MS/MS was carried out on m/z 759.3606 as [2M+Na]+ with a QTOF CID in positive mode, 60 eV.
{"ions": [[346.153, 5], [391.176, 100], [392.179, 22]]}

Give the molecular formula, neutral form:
C20H24N4O3
Output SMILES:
CC1(C)CCC(NC(=O)c2ccc(=O)n(-c3ccccc3)n2)(C(N)=O)CC1
